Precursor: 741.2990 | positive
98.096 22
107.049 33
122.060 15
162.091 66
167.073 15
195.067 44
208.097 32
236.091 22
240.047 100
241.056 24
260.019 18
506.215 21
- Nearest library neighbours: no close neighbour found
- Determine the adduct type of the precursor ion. [M+H]+
- Neutral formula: C37H48N4O8S2
- Formula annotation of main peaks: 208.097 C11H14NO3+; 162.091 C10H12NO+; 107.049 C7H7O+
- To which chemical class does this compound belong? Organic acids and derivatives > Carboxylic acids and derivatives > Amino acids, peptides, and analogues
- Can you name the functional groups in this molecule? carboxylic acid; amide; phenol; aniline nitrogen; sulfonamide; thioether; benzene ring
- State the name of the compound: Odevixibat
- Report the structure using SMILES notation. CCCCC1(CCCC)CN(c2ccccc2)c2cc(SC)c(OCC(=O)NC(C(=O)NC(CC)C(=O)O)c3ccc(O)cc3)cc2S(=O)(=O)N1
- Instrument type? Orbitrap ID-X, MSn scans merged into one pseudo-MS2
- CE: NCE 15/20/40/60 merged
